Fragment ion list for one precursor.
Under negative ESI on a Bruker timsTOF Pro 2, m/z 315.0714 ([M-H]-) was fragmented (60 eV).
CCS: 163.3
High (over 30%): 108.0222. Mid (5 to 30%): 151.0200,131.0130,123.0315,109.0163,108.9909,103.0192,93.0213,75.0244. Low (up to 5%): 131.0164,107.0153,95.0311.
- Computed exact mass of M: 316.0783
- Molecular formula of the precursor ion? C12H10F3N4O3-
- Assign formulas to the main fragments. 151.0200 C8H4FO2-; 131.0130 C8H3O2-; 123.0315 C4H3N4O-; 103.0192 C7H3O-; 75.0244 C6H3-
- m/z 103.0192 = C7H3O-
- Product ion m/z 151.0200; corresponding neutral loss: C4H6F2N4O
- From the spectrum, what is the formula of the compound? C12H11F3N4O3
- rdbe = 8
- Predicted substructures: amide, benzene ring, trifluoromethyl
- Identify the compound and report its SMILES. O=C(COc1ccccc1OCC(F)(F)F)Nc1nnc[nH]1
